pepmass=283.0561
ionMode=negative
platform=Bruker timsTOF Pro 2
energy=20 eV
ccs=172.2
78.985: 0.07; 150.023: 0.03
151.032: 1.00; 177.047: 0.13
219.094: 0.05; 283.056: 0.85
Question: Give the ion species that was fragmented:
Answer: [M-H]-
Question: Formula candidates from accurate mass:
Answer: C12H13FN2O3S (+1.0 ppm), C10H18FO4PS (-4.8 ppm), C7H13F5N2O2S (+5.6 ppm); 47 CHNOPSFCl formulas within 10 ppm
Question: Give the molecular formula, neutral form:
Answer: C12H13FN2O3S
Question: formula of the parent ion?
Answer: C12H12FN2O3S-
Question: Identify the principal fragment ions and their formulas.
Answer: 219.094 C12H12FN2O-; 177.047 C9H6FN2O-; 151.032 C7H4FN2O-; 78.985 CH3O2S-
Question: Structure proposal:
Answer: CC1CS(=O)(=O)CC1Nc1nc2ccc(F)cc2o1
